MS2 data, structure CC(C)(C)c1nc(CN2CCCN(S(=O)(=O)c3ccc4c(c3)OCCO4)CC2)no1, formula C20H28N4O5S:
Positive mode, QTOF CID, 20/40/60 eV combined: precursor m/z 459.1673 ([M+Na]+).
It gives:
#,Mass,rel_int
1,70.065,3
2,82.066,4
3,107.012,3
4,111.092,11
5,112.100,19
6,135.044,20
7,151.040,4
8,163.052,6
9,199.007,10
10,199.012,7
11,256.064,5
12,256.068,3
13,268.061,3
14,268.065,7
15,311.107,100
16,312.095,3
17,312.101,6
18,313.105,6
19,459.167,20
Collision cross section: 211.4
